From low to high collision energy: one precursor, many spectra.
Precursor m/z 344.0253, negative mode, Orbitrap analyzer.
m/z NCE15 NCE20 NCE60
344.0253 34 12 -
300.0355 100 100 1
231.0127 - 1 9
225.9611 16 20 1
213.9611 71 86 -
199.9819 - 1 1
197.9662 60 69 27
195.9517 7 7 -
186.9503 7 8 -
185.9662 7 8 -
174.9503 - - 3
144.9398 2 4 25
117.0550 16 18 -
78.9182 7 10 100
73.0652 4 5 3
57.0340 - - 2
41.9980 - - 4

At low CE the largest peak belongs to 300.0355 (C11H15BrN3O2-); by high CE, 78.9182 (Br-) is largest.
Q: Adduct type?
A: [M-H]-
Q: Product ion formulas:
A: 300.0355 C11H15BrN3O2-, 225.9611 C7H5BrN3O-, 213.9611 C6H5BrN3O-, 197.9662 C6H5BrN3-, 144.9398 C3H2BrN2-, 78.9182 Br-
Q: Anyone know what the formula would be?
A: C12H16BrN3O4
Q: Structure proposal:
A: CC(C)(C)OC(=O)N1CCn2c(nc(Br)c2C(=O)O)C1
